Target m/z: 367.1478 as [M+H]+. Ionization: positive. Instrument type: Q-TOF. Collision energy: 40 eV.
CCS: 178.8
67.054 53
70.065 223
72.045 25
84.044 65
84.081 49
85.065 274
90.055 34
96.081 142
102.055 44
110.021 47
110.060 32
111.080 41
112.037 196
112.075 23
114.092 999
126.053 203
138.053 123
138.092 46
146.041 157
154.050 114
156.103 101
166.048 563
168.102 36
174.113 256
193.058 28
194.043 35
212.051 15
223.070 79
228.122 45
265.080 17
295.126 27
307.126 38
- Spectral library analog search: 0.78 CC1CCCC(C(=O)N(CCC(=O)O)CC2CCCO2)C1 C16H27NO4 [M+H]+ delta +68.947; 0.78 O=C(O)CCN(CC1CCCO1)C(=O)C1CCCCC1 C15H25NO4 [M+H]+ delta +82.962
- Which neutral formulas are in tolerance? C19H16F2N6 (+0.2 ppm), C15H21F3N2O5 (+0.7 ppm), C12H22N4O9 (+5.0 ppm), C22H23O3P (+5.6 ppm), C13H27ClN6S2 (-6.0 ppm); 95 CHNOPSFCl formulas within 10 ppm
- What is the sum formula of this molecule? C15H21F3N2O5
- Assigned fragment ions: 174.113 C8H16NO3+, 166.048 C6H7F3NO+, 114.092 C6H12NO+, 85.065 C5H9O+, 70.065 C4H8N+
- Indicative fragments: 70.065 = pyrrolinium (proline/pyrrolidine immonium)
- Substructure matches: carboxylic acid; amide; lactam; trifluoromethyl
- Which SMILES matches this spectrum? O=C(O)CCN(CC1CCCO1)C(=O)C1CC(=O)N(CC(F)(F)F)C1
- Compound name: 3-{1-[5-oxo-1-(2,2,2-trifluoroethyl)pyrrolidin-3-yl]-N-[(oxolan-2-yl)methyl]formamido}propanoic acid
